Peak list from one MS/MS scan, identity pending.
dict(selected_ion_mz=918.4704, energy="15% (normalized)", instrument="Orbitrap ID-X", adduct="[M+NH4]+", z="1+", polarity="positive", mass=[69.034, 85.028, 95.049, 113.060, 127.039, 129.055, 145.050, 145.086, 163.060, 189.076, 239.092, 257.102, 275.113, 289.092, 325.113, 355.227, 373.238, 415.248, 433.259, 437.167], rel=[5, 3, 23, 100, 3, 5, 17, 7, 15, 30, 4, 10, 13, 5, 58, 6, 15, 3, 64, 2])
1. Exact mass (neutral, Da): 900.4355
2. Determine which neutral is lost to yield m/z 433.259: C19H35NO13
3. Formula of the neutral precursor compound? C44H68O19
4. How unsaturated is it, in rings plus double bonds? 11
5. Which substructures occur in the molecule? ester; lactone; alcohol; methoxy; glycoside; steroid-type tetracycle
6. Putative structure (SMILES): C12CCC3C(CCC4(C)C(C5=CC(=O)OC5)C(OC(C)=O)CC34O)C1(C)CCC(OC1CC(OC)C(OC3OC(COC4OC(CO)C(O)C(O)C4O)C(O)C(O)C3O)C(C)O1)C2
